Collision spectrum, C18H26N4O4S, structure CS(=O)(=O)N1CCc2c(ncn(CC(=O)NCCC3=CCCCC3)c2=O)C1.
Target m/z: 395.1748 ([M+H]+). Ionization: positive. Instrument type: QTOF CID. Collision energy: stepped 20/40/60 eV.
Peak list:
ABUNDANT [>30%]: 162.067	190.061	270.054	395.175. LESS ABUNDANT [5-30%]: 107.061	242.059	287.081.
